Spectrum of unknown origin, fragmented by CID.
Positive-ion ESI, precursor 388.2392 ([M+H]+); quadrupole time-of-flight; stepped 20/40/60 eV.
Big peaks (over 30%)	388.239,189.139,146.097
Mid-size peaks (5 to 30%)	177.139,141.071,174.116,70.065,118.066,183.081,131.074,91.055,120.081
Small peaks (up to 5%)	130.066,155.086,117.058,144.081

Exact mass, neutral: 387.2311. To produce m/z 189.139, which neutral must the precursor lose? C13H13NO. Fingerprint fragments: 91.055 = benzyl/tropylium. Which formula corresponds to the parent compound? C25H29N3O. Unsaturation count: 13. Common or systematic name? N-{[2-(4-methylpiperazin-1-yl)phenyl]methyl}-3-(naphthalen-2-yl)propanamide. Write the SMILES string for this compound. CN1CCN(c2ccccc2CNC(=O)CCc2ccc3ccccc3c2)CC1.
